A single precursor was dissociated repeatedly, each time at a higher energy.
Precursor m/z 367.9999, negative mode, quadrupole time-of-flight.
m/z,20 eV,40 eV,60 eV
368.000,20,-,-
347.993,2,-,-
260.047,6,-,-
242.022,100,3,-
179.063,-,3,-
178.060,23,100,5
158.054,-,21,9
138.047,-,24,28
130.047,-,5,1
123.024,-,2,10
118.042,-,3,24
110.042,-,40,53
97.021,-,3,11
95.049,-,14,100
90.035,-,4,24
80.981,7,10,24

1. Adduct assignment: [M-H]-
2. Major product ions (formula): 178.060 C6H7F3N3-; 158.054 C6H6F2N3-; 138.047 C6H5FN3-; 80.981 C4HS-
3. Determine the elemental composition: C11H10F3N3O4S2
4. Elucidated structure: FC(F)(F)Cn1nc(NS(=O)(=O)c2cc(C(=O)O)cs2)cc1C
